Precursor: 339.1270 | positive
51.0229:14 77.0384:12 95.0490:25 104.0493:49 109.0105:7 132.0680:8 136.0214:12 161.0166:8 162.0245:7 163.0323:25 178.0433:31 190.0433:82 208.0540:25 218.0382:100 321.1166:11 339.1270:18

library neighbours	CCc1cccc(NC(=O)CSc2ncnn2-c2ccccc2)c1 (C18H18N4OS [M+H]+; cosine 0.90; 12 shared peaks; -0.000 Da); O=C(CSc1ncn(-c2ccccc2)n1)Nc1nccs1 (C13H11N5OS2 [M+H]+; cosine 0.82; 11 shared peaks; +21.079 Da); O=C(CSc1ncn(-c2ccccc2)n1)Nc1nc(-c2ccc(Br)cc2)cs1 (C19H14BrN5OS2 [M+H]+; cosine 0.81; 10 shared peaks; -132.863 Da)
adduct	[M+H]+
neutral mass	338.1201
formula	C18H18N4OS
diagnostic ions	77.0384 = phenyl
smiles	Cc1ccc(NC(=O)CSc2ncn(-c3ccccc3)n2)c(C)c1
instrument	Orbitrap ID-X, MSn scans merged into one pseudo-MS2
collision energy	NCE 15/20/30/40/60 merged
